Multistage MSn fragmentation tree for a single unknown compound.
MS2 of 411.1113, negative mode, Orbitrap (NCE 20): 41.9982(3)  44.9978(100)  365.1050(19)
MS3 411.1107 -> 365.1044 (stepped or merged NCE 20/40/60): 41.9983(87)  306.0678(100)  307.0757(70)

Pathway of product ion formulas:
C22H20ClN2O4- -(CH2O2)-> C21H18ClN2O2-
Adduct	[M+HCOO]-
Formula	C21H19ClN2O2
Class	Benzenoids > Benzene and substituted derivatives > Diphenylmethanes
Smiles	COc1ccc(Cc2ccc(NC(N)=O)cc2)cc1-c1cccc(Cl)c1
